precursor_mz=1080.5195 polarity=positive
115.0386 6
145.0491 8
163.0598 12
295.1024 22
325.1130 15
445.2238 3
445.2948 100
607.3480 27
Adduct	[M+NH4]+
Formula	C50H78O24
Precursor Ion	C50H82NO24+
Fragments	607.3480 C33H51O10+, 445.2948 C27H41O5+, 325.1130 C12H21O10+, 163.0598 C6H11O5+, 145.0491 C6H9O4+, 115.0386 C5H7O3+
Np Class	Terpenoids / Steroids
Groups	ketone; alcohol; glycoside; steroid-type tetracycle
Smiles	CC1CCC2(OC1)OC1CC3C4CCC5CC(OC6OC(CO)C(OC7OC(CO)C(O)C(OC8OCC(O)C(O)C8O)C7OC7OC(CO)C(O)C(O)C7O)C(O)C6O)C(O)CC5(C)C4=CC(=O)C3(C)C1C2C
Reported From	Hosta sieboldii, Hosta longipes
Instrument	Orbitrap ID-X
Collision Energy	NCE 20%
